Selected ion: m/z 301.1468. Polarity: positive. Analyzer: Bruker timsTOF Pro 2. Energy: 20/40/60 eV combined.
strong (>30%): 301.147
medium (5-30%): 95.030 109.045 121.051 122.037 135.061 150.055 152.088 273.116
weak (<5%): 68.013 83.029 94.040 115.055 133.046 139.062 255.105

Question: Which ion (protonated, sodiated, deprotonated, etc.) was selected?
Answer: [M+H]+
Question: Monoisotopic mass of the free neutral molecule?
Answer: 300.1386
Question: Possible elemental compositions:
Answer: C16H17FN4O (+2.9 ppm), C12H25FO5S (-3.8 ppm), C16H25FS2 (+4.5 ppm); 32 CHNOPSFCl formulas within 10 ppm
Question: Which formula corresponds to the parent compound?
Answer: C16H17FN4O
Question: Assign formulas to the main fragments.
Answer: 273.116 C14H14FN4O+; 152.088 C9H11FN+; 150.055 C6H6N4O+; 135.061 C9H8F+; 122.037 C5H4N3O+; 121.051 C5H5N4+; 109.045 C7H6F+; 95.030 C6H4F+
Question: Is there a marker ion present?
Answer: 109.045 = fluorobenzyl
Question: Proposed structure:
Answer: Nc1ncncc1C(=O)NCC1(c2ccc(F)cc2)CCC1
Question: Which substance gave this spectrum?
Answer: 4-amino-N-{[1-(4-fluorophenyl)cyclobutyl]methyl}pyrimidine-5-carboxamide
